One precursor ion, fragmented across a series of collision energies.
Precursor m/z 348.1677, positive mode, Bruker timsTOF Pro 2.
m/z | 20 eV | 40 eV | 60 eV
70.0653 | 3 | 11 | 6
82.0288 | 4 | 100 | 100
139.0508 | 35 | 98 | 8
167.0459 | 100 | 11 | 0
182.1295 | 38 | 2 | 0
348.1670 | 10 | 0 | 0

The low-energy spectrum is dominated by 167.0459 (C7H7N2O3+), the high-energy spectrum by 82.0288 (C4H4NO+).
Ion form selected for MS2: [M+H]+. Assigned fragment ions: 182.1295 C9H16N3O+, 167.0459 C7H7N2O3+, 139.0508 C6H7N2O2+, 82.0288 C4H4NO+, 70.0653 C4H8N+. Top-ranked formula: C16H21N5O4. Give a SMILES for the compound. CC(C)c1nc(C2CCCN2C(=O)Cn2ccc(=O)n(C)c2=O)no1.
